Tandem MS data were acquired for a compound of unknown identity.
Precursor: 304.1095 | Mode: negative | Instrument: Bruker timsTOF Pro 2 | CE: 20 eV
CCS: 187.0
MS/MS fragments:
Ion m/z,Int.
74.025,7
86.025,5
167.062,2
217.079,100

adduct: [M-H]-
formula: C15H16FN3O3
smiles: c1cccc(C2(c3noc(CCNC(=O)CO)n3)CC2)c1F
